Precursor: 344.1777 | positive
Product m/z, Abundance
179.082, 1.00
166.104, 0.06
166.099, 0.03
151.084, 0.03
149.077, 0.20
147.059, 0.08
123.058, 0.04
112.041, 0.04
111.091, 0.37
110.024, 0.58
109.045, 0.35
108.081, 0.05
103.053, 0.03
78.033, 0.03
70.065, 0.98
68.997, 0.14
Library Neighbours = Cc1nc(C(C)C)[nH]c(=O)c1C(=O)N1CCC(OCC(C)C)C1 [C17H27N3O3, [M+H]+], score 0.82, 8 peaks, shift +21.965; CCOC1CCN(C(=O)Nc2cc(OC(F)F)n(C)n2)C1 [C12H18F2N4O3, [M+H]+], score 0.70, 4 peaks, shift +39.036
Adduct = [M+H]+
Formula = C19H22FN3O2
Fragments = 179.082 C9H11N2O2+, 111.091 C6H11N2+, 70.065 C4H8N+
Diagnostic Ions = 109.045 = fluorobenzyl, 70.065 = pyrrolinium (proline/pyrrolidine immonium)
Rdbe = 10
Smiles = Cc1nc(C(C)C)[nH]c(=O)c1C(=O)N1CCC(c2ccc(F)cc2)C1
Instrument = Bruker timsTOF Pro 2
Collision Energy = 60 eV
Ccs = 186.4
